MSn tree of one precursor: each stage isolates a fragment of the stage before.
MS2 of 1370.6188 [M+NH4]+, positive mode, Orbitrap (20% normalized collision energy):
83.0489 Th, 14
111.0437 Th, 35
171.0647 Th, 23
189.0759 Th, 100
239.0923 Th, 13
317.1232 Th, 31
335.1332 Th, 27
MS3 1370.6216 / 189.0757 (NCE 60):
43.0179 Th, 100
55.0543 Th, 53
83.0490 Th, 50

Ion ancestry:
C62H100NO32+, minus C54H87NO27 gives C8H13O5+
FORMULA: C62H96O32
SMILES: OC1C(O)C(CO)OC(OC2C(O)C(C)OC(OC3C(OC(=O)C45CCC6(C)C(=CCC7C8(C)CC(O)C(OC9OC(C(=O)O)C(O)C(O)C9O)C(C)(C(=O)O)C8CCC76C)C4CC(C)(C)CC5O)OC(C)C(OC(C)=O)C3OC3OC(CO)C(O)C(O)C3O)C2O)C1O
